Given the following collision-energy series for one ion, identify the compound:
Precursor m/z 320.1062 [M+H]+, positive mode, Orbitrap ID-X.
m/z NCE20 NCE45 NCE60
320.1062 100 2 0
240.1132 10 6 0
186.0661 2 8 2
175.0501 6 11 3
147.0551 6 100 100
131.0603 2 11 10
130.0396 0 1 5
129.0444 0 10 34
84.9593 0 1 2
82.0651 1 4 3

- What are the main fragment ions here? 131.0603 C8H7N2+, 129.0444 C8H5N2+
- Formula: C15H17N3O3S
- Annotation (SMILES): CS(=O)(=O)C1CCN(C(=O)c2cnc3ccccc3n2)CC1
